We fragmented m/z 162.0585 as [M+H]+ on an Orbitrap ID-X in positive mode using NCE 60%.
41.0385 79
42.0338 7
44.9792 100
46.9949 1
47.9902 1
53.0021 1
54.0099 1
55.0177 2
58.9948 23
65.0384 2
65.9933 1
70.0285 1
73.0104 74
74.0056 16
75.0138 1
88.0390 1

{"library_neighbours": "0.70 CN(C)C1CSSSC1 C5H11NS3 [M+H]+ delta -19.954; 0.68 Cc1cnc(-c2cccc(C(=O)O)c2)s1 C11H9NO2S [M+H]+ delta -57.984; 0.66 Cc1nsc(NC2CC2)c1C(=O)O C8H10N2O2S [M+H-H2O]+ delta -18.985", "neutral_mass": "161.0510", "candidate_formulas": "C4H5F2N5 (-0.5 ppm), C6H11NO2S (+1.1 ppm)", "formula": "C6H11NO2S", "np_class": "Amino acids and Peptides > Small peptides", "smiles": "C=CCSCC(N)C(=O)O", "name": "S-allyl-L-cysteine", "reported_from": "Allium sativum, Allium tuberosum"}
